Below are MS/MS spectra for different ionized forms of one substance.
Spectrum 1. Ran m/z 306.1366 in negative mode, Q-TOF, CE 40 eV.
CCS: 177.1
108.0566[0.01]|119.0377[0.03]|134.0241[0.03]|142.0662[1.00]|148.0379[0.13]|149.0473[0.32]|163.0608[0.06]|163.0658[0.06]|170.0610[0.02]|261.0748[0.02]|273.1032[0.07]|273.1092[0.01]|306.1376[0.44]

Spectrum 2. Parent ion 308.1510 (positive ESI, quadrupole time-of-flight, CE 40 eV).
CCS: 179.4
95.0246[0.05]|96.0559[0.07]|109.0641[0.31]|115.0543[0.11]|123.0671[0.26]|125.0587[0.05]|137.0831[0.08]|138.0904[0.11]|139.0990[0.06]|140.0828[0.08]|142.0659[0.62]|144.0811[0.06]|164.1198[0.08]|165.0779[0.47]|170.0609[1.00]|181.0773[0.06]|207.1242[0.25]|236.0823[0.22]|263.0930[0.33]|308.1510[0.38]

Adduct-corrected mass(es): 307.1439 from 306.1366 as [M-H]-; 307.1437 from 308.1510 as [M+H]+.
{"formula": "C17H17N5O", "fragments": "from the [M+H]+ precursor, 263.0930 C15H11N4O+, 170.0609 C11H8NO+, 165.0779 C7H9N4O+, 142.0659 C10H8N+, 123.0671 C5H7N4+", "smiles": "Cc1ccnc2ccc(C(=O)Nc3cncnc3N(C)C)cc12", "name": "N-[4-(dimethylamino)pyrimidin-5-yl]-4-methylquinoline-6-carboxamide"}
